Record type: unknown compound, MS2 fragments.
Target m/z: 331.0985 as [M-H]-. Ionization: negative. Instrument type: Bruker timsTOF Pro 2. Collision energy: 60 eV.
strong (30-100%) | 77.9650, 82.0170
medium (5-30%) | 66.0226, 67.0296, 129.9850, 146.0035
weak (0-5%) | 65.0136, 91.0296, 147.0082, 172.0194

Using [M-H]-, the arithmetic 331.0985 + 1.0073 gives 332.1058 Da for M.
formula_candidates=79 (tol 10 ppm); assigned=C14H16N6O2S; error=+0.7 ppm; rdbe=10
Diagnostic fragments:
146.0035 C3H4N3O2S-, loss of C11H11N3
77.9650 NO2S-, loss of C14H15N5
67.0296 C3H3N2-, loss of C11H12N4O2S
66.0226 C3H2N2-, loss of C11H13N4O2S
65.0136 C3HN2-, loss of C11H14N4O2S
Which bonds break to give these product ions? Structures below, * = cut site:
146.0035 *N(*)S(=O)(=O)c1c[nH]cn1
67.0296 *c1c[nH]cn1
66.0226 *c1c[nH]cn1
65.0136 *c1c[nH]cn1
Correct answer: O=S(=O)(c1c[nH]cn1)N1CCCC(c2nnc3ccccn23)C1 with formula C14H16N6O2S
